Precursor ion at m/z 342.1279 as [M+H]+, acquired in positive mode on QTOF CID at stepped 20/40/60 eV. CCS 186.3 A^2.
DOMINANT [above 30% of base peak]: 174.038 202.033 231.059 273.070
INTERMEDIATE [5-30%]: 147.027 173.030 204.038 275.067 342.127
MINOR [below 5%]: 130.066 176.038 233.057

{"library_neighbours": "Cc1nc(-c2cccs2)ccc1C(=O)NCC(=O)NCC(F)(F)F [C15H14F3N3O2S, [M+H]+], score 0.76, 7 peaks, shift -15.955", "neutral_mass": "341.1198", "formula": "C18H19N3O2S", "fragments": "273.070 C14H13N2O2S+, 231.059 C12H11N2OS+, 202.033 C11H8NOS+", "smiles": "C1CCC2N1C(=O)CCN2C(=O)c1ccc(-c2cccs2)nc1C"}
